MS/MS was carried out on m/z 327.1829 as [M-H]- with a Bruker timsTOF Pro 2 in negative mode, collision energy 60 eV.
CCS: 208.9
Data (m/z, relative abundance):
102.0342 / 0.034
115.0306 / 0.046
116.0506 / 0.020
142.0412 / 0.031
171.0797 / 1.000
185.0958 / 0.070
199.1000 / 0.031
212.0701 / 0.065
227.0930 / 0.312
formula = C18H24N4O2
smiles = CCc1nc(-c2ccc(C(=O)NCC3(C)CCCCO3)cc2)n[nH]1
